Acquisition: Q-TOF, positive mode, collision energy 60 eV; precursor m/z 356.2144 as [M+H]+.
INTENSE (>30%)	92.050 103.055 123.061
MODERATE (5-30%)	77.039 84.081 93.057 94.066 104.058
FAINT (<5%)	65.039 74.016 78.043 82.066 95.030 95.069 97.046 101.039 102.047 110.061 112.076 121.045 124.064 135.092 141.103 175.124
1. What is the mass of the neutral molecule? 355.2060
2. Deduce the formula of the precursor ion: C21H27FN3O+
3. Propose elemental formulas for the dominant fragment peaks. 123.061 C8H8F+; 110.061 C6H8NO+; 92.050 C6H6N+; 84.081 C5H10N+
4. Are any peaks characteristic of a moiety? 84.081 = tetrahydropyridinium (piperidine type)
5. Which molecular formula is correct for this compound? C21H26FN3O
6. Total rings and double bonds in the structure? 10
7. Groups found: amide, tertiary amine, benzene ring, pyridine, piperidine, aryl fluoride
8. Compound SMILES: CC(c1ccc(F)cc1)N(C)C(=O)C1CCCN(Cc2cccnc2)C1
